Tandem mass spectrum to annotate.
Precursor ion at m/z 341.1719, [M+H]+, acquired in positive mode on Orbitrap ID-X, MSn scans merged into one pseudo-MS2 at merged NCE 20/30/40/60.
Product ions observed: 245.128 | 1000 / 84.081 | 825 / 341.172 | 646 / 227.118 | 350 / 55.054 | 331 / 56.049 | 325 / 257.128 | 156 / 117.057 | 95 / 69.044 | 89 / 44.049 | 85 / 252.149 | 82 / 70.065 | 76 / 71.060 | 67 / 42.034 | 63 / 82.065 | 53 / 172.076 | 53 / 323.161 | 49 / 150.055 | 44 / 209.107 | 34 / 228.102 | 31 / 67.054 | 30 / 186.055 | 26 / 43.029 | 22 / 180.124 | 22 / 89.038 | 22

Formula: C17H20N6O2
Smiles: Cn1nnc(CN2CCC(c3c[nH]c4ccc(C(=O)O)cc34)CC2)n1
